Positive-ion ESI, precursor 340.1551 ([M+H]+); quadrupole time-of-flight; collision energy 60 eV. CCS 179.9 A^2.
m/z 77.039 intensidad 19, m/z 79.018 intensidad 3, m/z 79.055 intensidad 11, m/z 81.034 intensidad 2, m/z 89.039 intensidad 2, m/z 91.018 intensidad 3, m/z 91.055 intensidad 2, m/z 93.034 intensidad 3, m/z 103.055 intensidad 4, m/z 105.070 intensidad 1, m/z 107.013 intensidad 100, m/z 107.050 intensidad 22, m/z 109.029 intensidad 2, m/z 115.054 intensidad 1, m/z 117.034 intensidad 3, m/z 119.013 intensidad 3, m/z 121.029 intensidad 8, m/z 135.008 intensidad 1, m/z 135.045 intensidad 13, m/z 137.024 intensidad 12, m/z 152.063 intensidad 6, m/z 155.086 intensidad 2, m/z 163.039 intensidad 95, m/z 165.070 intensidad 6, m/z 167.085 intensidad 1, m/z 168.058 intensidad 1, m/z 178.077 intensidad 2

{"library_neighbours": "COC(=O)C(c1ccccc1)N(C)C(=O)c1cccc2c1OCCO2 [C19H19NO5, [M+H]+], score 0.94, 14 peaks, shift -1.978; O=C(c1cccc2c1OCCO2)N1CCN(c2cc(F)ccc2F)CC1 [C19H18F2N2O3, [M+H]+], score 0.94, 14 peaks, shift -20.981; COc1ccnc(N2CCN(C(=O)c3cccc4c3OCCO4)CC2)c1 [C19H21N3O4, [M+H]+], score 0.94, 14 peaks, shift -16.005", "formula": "C20H21NO4", "precursor_ion": "C20H22NO4+", "fragments": "163.039 C9H7O3+, 135.045 C8H7O2+, 107.050 C7H7O+, 107.013 C6H3O2+, 77.039 C6H5+", "smiles": "CC1CN(C(=O)c2cccc3c2OCCO3)CC(c2ccccc2)O1"}
